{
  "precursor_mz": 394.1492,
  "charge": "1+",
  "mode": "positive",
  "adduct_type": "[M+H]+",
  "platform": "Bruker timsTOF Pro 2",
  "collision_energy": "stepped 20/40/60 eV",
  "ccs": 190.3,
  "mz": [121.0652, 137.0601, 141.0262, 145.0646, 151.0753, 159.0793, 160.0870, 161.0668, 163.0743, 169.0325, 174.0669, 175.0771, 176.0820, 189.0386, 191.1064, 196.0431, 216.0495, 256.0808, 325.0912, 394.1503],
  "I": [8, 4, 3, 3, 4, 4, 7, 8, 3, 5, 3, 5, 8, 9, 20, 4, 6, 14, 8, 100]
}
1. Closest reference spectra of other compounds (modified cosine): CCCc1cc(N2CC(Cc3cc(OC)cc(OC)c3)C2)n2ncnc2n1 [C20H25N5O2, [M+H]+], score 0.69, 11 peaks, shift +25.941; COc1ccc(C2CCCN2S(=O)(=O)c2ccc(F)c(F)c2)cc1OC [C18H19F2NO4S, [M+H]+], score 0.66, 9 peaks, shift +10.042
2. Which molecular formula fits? C18H18F3N5O2
3. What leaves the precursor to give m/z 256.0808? C8H10O2
4. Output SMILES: N1(c2ccc3nnc(C(F)(F)F)n3n2)CCCC1c1ccc(OC)cc1OC
